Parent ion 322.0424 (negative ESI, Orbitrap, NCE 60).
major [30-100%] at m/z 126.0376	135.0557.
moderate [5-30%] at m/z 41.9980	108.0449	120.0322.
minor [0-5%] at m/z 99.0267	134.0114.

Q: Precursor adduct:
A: [M-H]-
Q: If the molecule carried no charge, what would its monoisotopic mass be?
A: 323.0495
Q: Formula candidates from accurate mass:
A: C14H14ClN3O2S (+0.5 ppm), C12H7F6N3O (+1.1 ppm), C13H16Cl2FNO3 (+1.7 ppm), C11H18Cl2F3NS (+2.4 ppm); 42 CHNOPSFCl formulas within 5 ppm
Q: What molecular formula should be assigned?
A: C14H14ClN3O2S
Q: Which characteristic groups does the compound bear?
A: amide; urea; benzene ring; thiophene; aryl chloride
Q: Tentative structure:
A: Cc1sc(NC(=O)Nc2ccc(Cl)cc2)c(C(N)=O)c1C
